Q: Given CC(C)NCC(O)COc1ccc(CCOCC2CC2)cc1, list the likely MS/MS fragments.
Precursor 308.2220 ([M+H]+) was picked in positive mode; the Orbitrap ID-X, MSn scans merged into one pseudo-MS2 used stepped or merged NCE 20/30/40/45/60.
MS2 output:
51.0229 5
55.0541 21
56.0494 24
72.0806 19
74.0599 18
77.0385 9
79.0541 6
91.0541 7
93.0698 6
95.0491 10
98.0964 10
103.0541 8
105.0698 10
115.0542 8
116.1069 25
121.0647 27
128.0620 5
133.0648 19
159.0803 19
308.2222 100
